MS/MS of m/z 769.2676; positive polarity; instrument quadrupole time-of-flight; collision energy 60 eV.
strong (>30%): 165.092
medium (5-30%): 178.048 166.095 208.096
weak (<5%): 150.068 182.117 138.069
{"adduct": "[2M+H]+", "neutral_mass": "384.1297", "formula": "C18H19F3N2O4", "precursor_ion": "C36H39F6N4O8+", "fragments": "208.096 C11H14NO3+, 178.048 C7H7F3NO+, 165.092 C10H13O2+", "rdbe": "9", "smiles": "COc1ccc(CCNC(=O)Nc2ccc(OC(F)(F)F)cc2)cc1OC"}
